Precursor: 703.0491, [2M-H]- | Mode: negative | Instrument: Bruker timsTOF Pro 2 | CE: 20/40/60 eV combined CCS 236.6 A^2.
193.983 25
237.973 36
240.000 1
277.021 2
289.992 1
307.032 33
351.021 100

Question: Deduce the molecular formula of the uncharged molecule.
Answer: C15H13ClN2O4S
Question: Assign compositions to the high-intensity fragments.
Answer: 193.983 C9H5ClNS-
Question: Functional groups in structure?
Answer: carboxylic acid, amide, benzene ring, morpholine, thiazole, aryl chloride
Question: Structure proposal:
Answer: O=C(O)C1COCCN1C(=O)c1csc(-c2ccc(Cl)cc2)n1
